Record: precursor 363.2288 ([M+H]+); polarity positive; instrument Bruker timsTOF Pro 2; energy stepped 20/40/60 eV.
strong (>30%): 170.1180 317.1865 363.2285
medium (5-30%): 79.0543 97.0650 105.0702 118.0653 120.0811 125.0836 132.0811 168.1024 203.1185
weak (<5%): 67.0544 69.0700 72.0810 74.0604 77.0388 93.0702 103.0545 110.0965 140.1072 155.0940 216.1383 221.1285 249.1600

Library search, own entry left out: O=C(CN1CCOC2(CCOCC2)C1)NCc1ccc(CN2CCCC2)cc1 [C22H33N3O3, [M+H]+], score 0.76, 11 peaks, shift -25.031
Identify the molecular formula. C20H30N2O4
Determine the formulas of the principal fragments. 317.1865 C18H25N2O3+; 203.1185 C12H15N2O+; 170.1180 C9H16NO2+; 132.0811 C9H10N+; 120.0811 C8H10N+; 118.0653 C8H8N+; 105.0702 C8H9+; 97.0650 C6H9O+
Enter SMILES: C(=O)(CN1CCOC2(CCOCC2)C1)NCc1ccccc1COCC
Name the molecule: 2-{1,9-dioxa-4-azaspiro[5.5]undecan-4-yl}-N-{[2-(ethoxymethyl)phenyl]methyl}acetamide
